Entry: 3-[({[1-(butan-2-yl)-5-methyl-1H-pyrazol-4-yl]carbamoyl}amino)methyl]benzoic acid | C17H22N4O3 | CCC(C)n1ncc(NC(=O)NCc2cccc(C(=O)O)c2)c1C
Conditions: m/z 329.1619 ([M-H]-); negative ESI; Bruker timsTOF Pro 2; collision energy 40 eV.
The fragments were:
small peaks (<5%): 134.038 [C6H4N3O-]; 148.039 [C8H6NO2-]; 150.055 [C8H8NO2-]; 152.116; 229.109 [C12H13N4O-]. mid-size peaks (5-30%): 102.034 [C7H4N-]; 104.049 [C7H6N-]; 106.065 [C7H8N-]; 132.045 [C8H6NO-]; 176.036 [C9H6NO3-]. big peaks (>30%): 95.048; 96.056 [C4H6N3-].
CCS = 194.4
